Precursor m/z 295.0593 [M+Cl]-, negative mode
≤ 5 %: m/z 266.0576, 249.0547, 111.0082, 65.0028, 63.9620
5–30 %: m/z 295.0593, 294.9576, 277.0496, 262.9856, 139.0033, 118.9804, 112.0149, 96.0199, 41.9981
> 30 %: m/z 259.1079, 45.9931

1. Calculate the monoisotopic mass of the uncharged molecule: 260.0909
2. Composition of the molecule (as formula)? C12H12N4O3
3. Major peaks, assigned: 112.0149 C3H2N3O2-; 96.0199 C3H2N3O-; 45.9931 NO2-; 41.9981 CNO-
4. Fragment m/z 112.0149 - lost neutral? C9H10ClNO
5. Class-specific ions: 41.9981 = cyanate
6. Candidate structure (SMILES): O=C(Cn1ccnc1[N+](=O)[O-])NCc1ccccc1
7. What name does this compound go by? Benznidazole
8. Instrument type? Orbitrap ID-X
9. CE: NCE 15/20/60 merged
